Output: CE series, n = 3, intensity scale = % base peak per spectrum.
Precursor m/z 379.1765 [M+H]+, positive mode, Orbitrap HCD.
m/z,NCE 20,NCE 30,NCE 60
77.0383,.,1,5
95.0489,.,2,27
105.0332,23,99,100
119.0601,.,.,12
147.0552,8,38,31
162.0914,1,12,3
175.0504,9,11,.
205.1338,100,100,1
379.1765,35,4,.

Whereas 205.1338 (C12H17N2O+) is the most intense fragment under gentle conditions, 105.0332 (C7H5O+) prevails under harsh ones.
Assign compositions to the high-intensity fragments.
205.1338 C12H17N2O+, 175.0504 C9H7N2O2+, 162.0914 C10H12NO+, 147.0552 C8H7N2O+, 119.0601 C7H7N2+, 105.0332 C7H5O+, 95.0489 C6H7O+
Elemental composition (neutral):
C21H22N4O3
Translate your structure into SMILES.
O=C(Cn1c(=O)[nH]c2ccccc21)N1CCCN(C(=O)c2ccccc2)CC1
